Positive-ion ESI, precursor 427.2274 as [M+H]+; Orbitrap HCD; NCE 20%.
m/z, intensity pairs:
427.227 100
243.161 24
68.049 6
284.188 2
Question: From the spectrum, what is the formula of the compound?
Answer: C22H30N6OS
Question: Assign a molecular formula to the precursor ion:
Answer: C22H31N6OS+
Question: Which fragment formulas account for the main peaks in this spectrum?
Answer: 243.161 C14H19N4+, 68.049 C4H6N+
Question: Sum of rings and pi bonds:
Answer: 11
Question: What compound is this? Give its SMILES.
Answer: Cc1cc(N2CCN(C3CNC(C(=O)N4CCSC4)C3)CC2)n(-c2ccccc2)n1
Question: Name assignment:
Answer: Teneligliptin
